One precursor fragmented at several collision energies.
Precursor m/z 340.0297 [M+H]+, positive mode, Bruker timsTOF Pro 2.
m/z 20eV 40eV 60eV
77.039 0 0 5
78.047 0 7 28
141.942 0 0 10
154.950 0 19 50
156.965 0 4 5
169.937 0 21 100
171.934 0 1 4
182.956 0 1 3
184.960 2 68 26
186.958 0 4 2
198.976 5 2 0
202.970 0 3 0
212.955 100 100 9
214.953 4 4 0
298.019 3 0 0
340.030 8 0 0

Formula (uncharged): C13H14BrN3O3
Structure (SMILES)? COc1cc(Br)cc(C(=O)N(C)Cc2noc(C)n2)c1
